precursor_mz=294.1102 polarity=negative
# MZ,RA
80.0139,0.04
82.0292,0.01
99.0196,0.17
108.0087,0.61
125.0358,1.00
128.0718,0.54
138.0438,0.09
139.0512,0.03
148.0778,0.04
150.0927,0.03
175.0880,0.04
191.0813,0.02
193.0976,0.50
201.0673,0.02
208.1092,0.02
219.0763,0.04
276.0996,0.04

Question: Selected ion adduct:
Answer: [M-H]-
Question: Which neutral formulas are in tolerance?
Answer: C13H17N3O5 (+2.2 ppm), C12H22ClNO5 (-4.0 ppm), C8H18ClF4N5 (-4.1 ppm); 27 CHNOPSFCl formulas within 10 ppm
Question: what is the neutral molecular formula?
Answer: C13H17N3O5
Question: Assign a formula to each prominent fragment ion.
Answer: 276.0996 C13H14N3O4-, 219.0763 C11H11N2O3-, 139.0512 C6H7N2O2-, 138.0438 C6H6N2O2-, 128.0718 C6H10NO2-, 125.0358 C5H5N2O2-, 108.0087 C5H2NO2-, 80.0139 C4H2NO-
Question: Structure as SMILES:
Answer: c1cc(=O)n(C)c(=O)n1CC(=O)N1CCCCC1C(=O)O
Question: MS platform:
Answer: Bruker timsTOF Pro 2
Question: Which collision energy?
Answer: 40 eV
Question: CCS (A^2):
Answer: 169.3
